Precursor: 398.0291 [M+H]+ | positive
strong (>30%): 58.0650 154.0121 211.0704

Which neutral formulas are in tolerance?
C17H14Cl2FN3OS (-0.1 ppm), C9H5F5N9O2P (-1.4 ppm), C15H7N7O5S (-2.8 ppm), C13H12ClF3N3O4P (+3.1 ppm); 103 CHNOPSFCl formulas within 5 ppm
So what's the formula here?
C17H14Cl2FN3OS
Structural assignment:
CC1CN(C(=O)Nc2ccc(Cl)c(Cl)c2)C(=Nc2ccc(F)cc2)S1
Exam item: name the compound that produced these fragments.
JR-AB2-011
MS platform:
Orbitrap ID-X
CE:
60% (normalized)
